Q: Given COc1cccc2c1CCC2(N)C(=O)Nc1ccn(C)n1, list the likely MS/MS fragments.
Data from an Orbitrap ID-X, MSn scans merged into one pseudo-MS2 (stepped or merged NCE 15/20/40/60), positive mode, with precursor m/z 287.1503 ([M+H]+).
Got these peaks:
| m/z | rel. int. |
|---|---|
| 65.039 | 7 |
| 89.039 | 17 |
| 91.054 | 3 |
| 96.056 | 3 |
| 98.071 | 11 |
| 102.046 | 7 |
| 115.054 | 67 |
| 117.070 | 7 |
| 124.050 | 20 |
| 133.065 | 42 |
| 143.060 | 2 |
| 145.065 | 100 |
| 147.080 | 6 |
| 173.060 | 8 |
| 252.113 | 35 |
| 270.124 | 88 |
